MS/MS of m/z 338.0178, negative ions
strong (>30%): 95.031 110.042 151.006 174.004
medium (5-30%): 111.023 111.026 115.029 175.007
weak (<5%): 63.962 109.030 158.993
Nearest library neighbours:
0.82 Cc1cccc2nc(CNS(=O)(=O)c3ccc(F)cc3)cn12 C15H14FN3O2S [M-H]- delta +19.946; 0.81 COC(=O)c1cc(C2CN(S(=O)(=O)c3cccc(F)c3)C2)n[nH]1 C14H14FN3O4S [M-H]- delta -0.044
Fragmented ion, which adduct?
[M-H]-
Top-ranked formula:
C14H11ClFN3O2S
Neutral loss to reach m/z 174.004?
C8H5ClN2
What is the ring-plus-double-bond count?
10
Give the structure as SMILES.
O=S(=O)(NCc1cn2cc(Cl)ccc2n1)c1ccc(F)cc1
Which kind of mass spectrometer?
Bruker timsTOF Pro 2
Energy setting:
60 eV
Collision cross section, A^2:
176.6
